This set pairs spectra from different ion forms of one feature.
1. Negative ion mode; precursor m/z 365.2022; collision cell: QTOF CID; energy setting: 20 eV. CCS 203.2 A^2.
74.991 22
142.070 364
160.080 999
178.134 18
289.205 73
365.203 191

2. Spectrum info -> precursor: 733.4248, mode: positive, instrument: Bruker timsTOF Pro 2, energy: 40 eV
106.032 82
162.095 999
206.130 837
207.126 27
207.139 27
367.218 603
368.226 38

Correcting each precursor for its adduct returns 366.2095 from 365.2022 as [M-H]-, 366.2088 from 733.4248 as [2M+H]+.
- Proposed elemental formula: C18H30N4O2S
- Annotate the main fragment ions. from the [2M+H]+ precursor, 206.130 C11H16N3O+, 162.095 C7H16NOS+, 106.032 C3H8NOS+
- Assigned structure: CC(C)Cn1ncc(NC(=O)N2CCS(=O)C(C)(C)CC2)c1C1CC1
